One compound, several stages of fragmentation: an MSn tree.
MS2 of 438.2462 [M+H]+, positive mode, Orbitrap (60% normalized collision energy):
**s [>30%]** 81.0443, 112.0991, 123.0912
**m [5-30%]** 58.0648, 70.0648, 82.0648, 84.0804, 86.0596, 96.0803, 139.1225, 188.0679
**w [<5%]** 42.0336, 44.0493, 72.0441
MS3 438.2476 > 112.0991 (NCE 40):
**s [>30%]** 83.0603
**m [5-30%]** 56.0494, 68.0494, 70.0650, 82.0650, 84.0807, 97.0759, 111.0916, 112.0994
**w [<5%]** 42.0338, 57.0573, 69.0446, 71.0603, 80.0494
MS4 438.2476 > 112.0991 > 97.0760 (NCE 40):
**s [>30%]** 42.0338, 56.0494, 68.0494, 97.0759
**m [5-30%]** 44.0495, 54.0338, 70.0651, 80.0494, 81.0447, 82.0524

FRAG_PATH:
C22H31F3N5O+ -(C16H19F3N3O)-> C6H12N2+ -(CH3)-> C5H9N2+
Q: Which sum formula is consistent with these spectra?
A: C22H30F3N5O
Q: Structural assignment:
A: c1ccc(NC(=O)C(C)N2CCCN(Cc3nccn3C(C)C)CC2)c(C(F)(F)F)c1
